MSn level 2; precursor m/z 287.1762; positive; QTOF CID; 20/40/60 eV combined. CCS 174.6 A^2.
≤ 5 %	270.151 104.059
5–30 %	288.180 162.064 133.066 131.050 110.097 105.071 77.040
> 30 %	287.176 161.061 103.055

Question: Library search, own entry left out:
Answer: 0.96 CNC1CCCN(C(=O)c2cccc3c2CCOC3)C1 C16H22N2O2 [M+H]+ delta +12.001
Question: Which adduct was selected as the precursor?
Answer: [M+H]+
Question: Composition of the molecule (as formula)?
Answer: C17H22N2O2
Question: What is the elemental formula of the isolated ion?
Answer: C17H23N2O2+
Question: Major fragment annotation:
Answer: 161.061 C10H9O2+; 105.071 C8H9+; 103.055 C8H7+
Question: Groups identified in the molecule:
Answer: amide; primary amine; benzene ring
Question: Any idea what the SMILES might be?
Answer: NC1CC(NC(=O)c2cccc3c2CCOC3)C12CCC2
